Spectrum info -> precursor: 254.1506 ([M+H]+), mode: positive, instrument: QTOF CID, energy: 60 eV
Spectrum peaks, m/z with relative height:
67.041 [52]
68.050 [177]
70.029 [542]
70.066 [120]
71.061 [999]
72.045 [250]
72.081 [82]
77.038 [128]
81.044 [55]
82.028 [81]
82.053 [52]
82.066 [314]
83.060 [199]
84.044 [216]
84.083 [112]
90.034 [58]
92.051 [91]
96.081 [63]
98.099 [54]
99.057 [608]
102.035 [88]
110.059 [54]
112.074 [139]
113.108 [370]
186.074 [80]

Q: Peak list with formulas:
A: 113.108 C6H13N2+, 99.057 C4H7N2O+, 82.066 C5H8N+, 71.061 C3H7N2+, 70.029 C3H4NO+
Q: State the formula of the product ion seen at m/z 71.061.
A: C3H7N2+
Q: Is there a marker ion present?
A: 70.066 = pyrrolinium (proline/pyrrolidine immonium)
Q: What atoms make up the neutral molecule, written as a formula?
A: C12H19N3O3
Q: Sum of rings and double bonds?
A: 5
Q: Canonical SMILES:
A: CCCc1nn(C2CCN(C(C)C)C2=O)c(=O)o1
Q: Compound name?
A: 3-[2-oxo-1-(propan-2-yl)pyrrolidin-3-yl]-5-propyl-2,3-dihydro-1,3,4-oxadiazol-2-one
